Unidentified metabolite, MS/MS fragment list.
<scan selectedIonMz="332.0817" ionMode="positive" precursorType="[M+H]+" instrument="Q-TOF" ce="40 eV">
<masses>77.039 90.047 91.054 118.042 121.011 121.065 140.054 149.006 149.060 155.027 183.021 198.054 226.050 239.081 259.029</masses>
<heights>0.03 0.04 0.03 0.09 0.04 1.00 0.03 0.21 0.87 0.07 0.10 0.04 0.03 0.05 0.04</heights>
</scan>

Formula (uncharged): C14H13N5O3S. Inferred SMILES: n1c(C)c(O)nc2nnc(SCc3ccc(C(=O)OC)cc3)n12.
